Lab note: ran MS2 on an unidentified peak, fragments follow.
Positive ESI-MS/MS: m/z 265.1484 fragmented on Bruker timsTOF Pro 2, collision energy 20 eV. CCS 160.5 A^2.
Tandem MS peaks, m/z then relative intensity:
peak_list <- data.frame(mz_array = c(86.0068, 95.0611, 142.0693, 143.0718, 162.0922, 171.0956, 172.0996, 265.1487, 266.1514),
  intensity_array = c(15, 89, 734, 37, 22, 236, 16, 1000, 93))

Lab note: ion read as [M+H]+, so M = 265.1484 - 1.0073 = 264.1411 Da.
10 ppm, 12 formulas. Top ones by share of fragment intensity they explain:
C13H20N4S +1.0 ppm, 93%
C10H21FN4OS -3.4 ppm, 91%
C10H18F2N4O2 +5.1 ppm, 91%
C12H25ClN2S -6.0 ppm, 81%
Rather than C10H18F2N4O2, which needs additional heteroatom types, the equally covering C13H20N4S is selected (+1.0 ppm, RDBE 6).
Major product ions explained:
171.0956 C8H15N2S+, loss of C5H6N2
142.0693 C7H12NS+, loss of C6H9N3
95.0611 C5H7N2+, loss of C8H14N2S
Here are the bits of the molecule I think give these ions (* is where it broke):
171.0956 *NCc1cnc(C(C)(C)C)s1
142.0693 *c1cnc(C(C)(C)C)s1
95.0611 *C(C)c1cn[nH]c1
Confirmed: CC(NCc1cnc(C(C)(C)C)s1)c1cn[nH]c1 (C13H20N4S).
Stereoisomers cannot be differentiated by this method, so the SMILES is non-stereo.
